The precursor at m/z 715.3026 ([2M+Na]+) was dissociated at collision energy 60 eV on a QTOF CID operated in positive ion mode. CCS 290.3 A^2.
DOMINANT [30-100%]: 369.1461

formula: C18H23ClN4O
rdbe: 9
